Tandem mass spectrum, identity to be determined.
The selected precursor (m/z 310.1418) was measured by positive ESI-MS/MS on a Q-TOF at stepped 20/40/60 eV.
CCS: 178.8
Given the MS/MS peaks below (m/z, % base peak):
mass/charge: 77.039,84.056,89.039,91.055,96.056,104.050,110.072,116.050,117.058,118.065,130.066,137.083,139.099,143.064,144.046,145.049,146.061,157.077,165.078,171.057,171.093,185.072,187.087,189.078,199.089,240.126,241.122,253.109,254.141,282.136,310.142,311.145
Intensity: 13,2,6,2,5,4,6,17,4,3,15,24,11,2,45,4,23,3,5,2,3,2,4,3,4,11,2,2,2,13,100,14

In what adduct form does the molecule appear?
[M+H]+
Uncharged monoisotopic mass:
309.1338
Best-matching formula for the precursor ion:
C15H16N7O+
Major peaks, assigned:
139.099 C6H11N4+; 137.083 C6H9N4+; 110.072 C5H8N3+; 96.056 C4H6N3+; 77.039 C6H5+
Formula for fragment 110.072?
C5H8N3+
Fragment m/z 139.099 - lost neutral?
C9H5N3O
Any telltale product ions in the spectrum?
77.039 = phenyl
What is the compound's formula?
C15H15N7O
Double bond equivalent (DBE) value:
12
Functional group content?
amide, benzene ring
Write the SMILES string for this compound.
n1(-c2ccccc2)cc(C(=O)N2CCn3c(C)nnc3C2)nn1
